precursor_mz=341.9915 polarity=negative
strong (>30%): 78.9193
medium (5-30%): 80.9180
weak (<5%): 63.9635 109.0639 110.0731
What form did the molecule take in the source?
[M-H]-
Neutral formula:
C12H14BrN3O2S
Peak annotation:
110.0731 C5H8N3-, 78.9193 Br-
Total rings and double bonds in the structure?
7
Resolved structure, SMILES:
Cc1ccc(Br)c(S(=O)(=O)Nc2[nH]nc(C)c2C)c1
Instrument:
Bruker timsTOF Pro 2
CE:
60 eV
CCS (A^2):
164.9
